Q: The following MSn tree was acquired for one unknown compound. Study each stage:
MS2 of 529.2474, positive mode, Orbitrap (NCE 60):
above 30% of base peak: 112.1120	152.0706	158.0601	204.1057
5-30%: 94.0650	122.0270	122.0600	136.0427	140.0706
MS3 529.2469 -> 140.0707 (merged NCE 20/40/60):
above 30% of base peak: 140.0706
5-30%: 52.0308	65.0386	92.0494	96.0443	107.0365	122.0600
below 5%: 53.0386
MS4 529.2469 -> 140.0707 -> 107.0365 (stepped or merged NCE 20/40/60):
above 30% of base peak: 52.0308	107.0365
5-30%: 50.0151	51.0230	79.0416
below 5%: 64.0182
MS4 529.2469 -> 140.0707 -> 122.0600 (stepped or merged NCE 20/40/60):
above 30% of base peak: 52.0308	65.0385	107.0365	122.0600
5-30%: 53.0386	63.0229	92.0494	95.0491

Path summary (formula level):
C27H37N4O5S+ -(C20H27N3O3S)-> C7H10NO2+ -(CH5O)-> C6H5NO+
C27H37N4O5S+ -(C20H27N3O3S)-> C7H10NO2+ -(H2O)-> C7H8NO+
{"adduct": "[M+H]+", "formula": "C27H36N4O5S", "class": "Indolecarboxylic acids and derivatives", "smiles": "C1CC(C(C)n2c(C)c(C(=O)NCc3c(OC)cc(C)[nH]c3=O)c3ccccc32)CCN1S(=O)(=O)CC"}
